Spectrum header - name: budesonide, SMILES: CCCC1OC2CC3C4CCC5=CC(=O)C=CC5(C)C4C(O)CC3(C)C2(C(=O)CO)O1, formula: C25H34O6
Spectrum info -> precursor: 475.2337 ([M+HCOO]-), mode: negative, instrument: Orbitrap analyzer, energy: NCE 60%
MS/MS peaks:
strong (>30%): 44.9978
medium (5-30%): 172.0526
weak (<5%): 107.0497 109.0654 135.0446 295.1316
